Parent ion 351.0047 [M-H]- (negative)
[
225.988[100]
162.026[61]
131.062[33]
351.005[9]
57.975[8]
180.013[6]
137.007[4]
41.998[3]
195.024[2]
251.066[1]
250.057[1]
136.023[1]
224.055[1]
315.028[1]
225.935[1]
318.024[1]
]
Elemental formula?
C15H13ClN2O2S2
Which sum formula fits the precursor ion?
C15H12ClN2O2S2-
Fragment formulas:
225.988 C8H6N2O2S2-; 180.013 C8H6NO2S-; 162.026 C8H6N2S-; 131.062 C8H7N2-; 57.975 CNS-
Key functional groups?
aniline nitrogen; sulfonamide; thioether; benzene ring; aryl chloride
Annotated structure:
Cc1ccc2c(c1)NC(SCc1ccccc1Cl)=NS2(=O)=O
MS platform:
Orbitrap ID-X
CE:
45% (normalized)
